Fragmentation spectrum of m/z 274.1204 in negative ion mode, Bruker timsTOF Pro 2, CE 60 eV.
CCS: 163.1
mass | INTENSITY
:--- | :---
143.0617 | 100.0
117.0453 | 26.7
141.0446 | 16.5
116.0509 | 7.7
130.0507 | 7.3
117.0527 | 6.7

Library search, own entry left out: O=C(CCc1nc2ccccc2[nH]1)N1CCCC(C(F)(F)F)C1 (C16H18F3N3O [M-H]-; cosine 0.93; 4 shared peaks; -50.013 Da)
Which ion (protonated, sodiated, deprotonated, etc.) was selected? [M-H]-
Determine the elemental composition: C14H17N3O3
Annotate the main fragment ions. 143.0617 C9H7N2-; 130.0507 C5H8NO3-; 117.0453 C7H5N2-; 116.0509 C8H6N-
What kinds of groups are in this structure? carboxylic acid; amide; benzene ring; imidazole
2D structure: CC(C(=O)O)N(C)C(=O)CCc1nc2ccccc2[nH]1
